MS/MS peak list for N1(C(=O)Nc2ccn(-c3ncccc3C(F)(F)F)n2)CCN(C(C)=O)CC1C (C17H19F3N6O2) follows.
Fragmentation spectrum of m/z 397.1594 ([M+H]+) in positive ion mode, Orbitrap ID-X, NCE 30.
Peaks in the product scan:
86.0600 4
101.1073 7
126.0914 4
127.0865 100
143.1180 24
169.0973 15
235.0429 10
255.0490 20
